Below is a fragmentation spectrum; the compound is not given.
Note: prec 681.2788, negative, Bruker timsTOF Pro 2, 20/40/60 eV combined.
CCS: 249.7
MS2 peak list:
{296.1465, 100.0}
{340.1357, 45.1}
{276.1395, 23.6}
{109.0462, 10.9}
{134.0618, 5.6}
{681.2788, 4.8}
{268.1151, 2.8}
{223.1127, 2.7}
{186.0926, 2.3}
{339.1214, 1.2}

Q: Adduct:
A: [2M-H]-
Q: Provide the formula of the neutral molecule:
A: C20H20FNO3
Q: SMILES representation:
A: O=C(O)Cc1cccc(C(=O)NC2(Cc3cccc(F)c3)CCC2)c1
Q: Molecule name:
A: 2-[3-({1-[(3-fluorophenyl)methyl]cyclobutyl}carbamoyl)phenyl]acetic acid
